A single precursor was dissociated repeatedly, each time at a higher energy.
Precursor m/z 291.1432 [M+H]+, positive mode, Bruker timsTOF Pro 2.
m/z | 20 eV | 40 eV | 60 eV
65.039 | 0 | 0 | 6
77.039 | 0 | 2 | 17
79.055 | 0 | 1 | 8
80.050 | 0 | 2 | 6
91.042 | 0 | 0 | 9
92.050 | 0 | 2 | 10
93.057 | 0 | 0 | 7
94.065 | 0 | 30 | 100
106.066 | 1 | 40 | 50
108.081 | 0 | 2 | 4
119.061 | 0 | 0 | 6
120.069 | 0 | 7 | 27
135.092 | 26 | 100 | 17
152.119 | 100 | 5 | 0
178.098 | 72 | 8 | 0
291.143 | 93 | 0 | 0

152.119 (C8H14N3+) is most intense at low collision energy but is overtaken by 94.065 (C6H8N+) at high collision energy.
Candidate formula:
C12H17F3N4O
Resolved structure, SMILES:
C(=O)(NCCC(F)(F)F)NCc1cccc(N(C)C)n1
